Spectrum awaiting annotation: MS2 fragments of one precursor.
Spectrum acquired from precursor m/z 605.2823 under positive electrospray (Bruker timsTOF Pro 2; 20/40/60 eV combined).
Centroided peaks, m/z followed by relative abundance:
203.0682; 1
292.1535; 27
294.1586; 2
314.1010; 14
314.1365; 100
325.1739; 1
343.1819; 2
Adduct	[2M+Na]+
Formula	C16H21NO4
Smiles	O=C(Cc1ccc(C(=O)O)cc1)NCCC1CCCOC1
